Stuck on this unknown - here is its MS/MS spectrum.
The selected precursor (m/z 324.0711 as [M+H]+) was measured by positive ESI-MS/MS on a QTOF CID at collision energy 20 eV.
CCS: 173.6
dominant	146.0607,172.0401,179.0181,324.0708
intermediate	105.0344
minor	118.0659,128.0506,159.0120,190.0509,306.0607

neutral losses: H2O (water) to 306.0607
formula: C13H8F3N5O2
smiles: O=C(Nc1nnc(C(F)(F)F)[nH]1)c1cc(-c2ccccc2)on1
name: 5-phenyl-N-[5-(trifluoromethyl)-4H-1,2,4-triazol-3-yl]-1,2-oxazole-3-carboxamide
